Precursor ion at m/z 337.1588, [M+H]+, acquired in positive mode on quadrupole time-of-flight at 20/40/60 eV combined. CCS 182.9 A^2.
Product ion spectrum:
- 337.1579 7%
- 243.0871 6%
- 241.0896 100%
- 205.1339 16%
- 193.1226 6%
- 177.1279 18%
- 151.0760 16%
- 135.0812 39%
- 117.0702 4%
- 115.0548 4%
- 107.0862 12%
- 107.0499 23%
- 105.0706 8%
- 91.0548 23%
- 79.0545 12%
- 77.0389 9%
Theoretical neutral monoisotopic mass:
336.1508
Annotate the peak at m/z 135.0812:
C9H11O+
Single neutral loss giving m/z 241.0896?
C5H8N2
Formula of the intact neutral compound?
C17H24N2O3S
Functional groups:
benzene ring, pyrazole
2D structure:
CCCOc1ccc(S(=O)(=O)n2nc(C)cc2C)cc1C(C)C
